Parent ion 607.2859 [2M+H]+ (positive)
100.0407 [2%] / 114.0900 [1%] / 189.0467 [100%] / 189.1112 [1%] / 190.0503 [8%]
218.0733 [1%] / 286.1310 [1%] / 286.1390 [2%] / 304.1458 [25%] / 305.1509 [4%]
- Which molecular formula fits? C16H18FN3O2
- Annotate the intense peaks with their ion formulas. 304.1458 C16H19FN3O2+
- Putative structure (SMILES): CC1CC(O)CCN1C(=O)c1cnn(-c2ccccc2F)c1
- Which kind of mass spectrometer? Bruker timsTOF Pro 2
- Energy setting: 60 eV
- CCS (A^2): 241.3
